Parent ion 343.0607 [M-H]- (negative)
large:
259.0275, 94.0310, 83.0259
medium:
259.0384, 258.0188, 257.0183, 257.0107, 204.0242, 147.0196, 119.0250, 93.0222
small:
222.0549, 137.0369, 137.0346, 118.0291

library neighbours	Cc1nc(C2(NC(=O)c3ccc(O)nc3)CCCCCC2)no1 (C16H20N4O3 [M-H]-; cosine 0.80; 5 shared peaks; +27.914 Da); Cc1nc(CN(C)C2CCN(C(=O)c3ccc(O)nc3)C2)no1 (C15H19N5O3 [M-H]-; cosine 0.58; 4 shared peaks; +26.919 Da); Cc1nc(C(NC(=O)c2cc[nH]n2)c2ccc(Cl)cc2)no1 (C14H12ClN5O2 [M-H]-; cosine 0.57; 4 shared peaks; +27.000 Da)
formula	C16H13ClN4O3
name	N-[(4-chlorophenyl)(5-methyl-1,2,4-oxadiazol-3-yl)methyl]-5-hydroxypyridine-3-carboxamide
smiles	Cc1nc(C(NC(=O)c2cncc(O)c2)c2ccc(Cl)cc2)no1
instrument	Bruker timsTOF Pro 2
collision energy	40 eV
ccs	191.3
